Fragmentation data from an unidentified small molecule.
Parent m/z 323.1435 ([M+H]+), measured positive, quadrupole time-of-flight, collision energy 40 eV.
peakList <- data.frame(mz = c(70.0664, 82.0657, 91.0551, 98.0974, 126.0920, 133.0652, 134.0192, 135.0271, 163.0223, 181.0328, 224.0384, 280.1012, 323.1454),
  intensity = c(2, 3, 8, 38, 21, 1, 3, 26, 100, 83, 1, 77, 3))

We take [M+H]+, so the intact neutral weighs 323.1435 - 1.0073 = 322.1362 Da.
How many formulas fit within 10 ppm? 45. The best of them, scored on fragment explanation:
C10H21F3N2O6 +3.3 ppm, 49%
C16H22N2O3S +3.4 ppm, 89%
C10H23N6O2PS +6.6 ppm, 61%
The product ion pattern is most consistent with C16H22N2O3S (mass error +3.4 ppm, RDBE 7).
Observed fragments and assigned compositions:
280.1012 C14H18NO3S+, loss of C2H5N
181.0328 C9H9O2S+, loss of C7H14N2O
163.0223 C9H7OS+, loss of C7H16N2O2
135.0271 C8H7S+, loss of C8H16N2O3
98.0974 C6H12N+, loss of C10H11NO3S
Correct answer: CC1NCCCC1C(=O)NCc1ccc2c(c1)CCS2(=O)=O with formula C16H22N2O3S
